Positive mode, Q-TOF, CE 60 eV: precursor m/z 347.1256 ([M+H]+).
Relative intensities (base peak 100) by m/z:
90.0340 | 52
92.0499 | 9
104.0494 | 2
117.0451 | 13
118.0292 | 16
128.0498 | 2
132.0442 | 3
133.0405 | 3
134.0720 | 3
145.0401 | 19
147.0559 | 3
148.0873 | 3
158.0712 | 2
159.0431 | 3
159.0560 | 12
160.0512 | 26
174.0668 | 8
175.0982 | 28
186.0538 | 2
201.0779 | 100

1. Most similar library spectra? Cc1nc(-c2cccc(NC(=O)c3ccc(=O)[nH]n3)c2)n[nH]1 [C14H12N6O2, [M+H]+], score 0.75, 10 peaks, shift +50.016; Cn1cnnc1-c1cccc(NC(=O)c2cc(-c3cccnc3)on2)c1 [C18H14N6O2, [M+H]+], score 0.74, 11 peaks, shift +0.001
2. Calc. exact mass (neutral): 346.1178
3. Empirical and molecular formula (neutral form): C18H14N6O2
4. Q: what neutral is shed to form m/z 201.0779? C8H6N2O
5. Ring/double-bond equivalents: 15
6. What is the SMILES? Cn1cnnc1-c1cccc(NC(=O)c2n[nH]c(=O)c3ccccc23)c1
